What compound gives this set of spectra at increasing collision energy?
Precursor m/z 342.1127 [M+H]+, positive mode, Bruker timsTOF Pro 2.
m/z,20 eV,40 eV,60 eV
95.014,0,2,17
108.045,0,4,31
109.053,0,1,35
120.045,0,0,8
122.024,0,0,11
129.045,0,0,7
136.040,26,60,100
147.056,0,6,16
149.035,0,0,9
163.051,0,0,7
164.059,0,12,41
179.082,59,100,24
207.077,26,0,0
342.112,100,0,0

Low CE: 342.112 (C14H20N3O5S+) most intense. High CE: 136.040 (C7H6NO2+) most intense.
Q: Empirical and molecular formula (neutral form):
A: C14H19N3O5S
Q: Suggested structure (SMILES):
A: C1CS(=O)(=O)CCN1C(=O)C(C)NC(=O)c1ccc(OC)nc1
